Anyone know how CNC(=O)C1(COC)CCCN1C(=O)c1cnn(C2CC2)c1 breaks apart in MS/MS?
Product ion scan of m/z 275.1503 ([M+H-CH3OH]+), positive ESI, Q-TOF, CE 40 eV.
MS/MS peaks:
strong (>30%): 135.0558 [C7H7N2O+]
medium (5-30%): 95.0248 [C4H3N2O+] 232.1079 [C12H14N3O2+]
weak (<5%): 275.1536 [C14H19N4O2+]
